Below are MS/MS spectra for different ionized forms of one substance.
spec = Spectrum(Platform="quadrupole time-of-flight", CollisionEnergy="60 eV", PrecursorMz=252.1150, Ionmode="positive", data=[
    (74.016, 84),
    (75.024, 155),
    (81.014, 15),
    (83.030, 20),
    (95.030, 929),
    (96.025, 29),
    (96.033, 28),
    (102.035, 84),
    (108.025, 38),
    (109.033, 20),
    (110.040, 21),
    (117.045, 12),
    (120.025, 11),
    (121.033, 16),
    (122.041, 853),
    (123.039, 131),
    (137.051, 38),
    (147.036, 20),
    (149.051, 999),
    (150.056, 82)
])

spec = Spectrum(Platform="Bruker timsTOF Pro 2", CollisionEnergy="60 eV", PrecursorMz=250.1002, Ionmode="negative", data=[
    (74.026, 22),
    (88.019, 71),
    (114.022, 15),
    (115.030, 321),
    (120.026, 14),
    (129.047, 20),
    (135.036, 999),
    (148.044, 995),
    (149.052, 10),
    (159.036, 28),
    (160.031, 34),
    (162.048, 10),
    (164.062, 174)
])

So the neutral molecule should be 251.1077 from 252.1150 as [M+H]+; 251.1075 from 250.1002 as [M-H]-.
1. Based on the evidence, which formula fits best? C12H14FN3O2
2. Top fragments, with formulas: from the [M-H]- precursor, 164.062 C8H7FN3-, 148.044 C8H5FN2-, 135.036 C7H4FN2-, 115.030 C7H3N2-
3. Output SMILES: CCOCC(=O)NCc1nc2cc(F)ccc2[nH]1
4. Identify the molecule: 2-ethoxy-N-[(5-fluoro-1H-1,3-benzodiazol-2-yl)methyl]acetamide
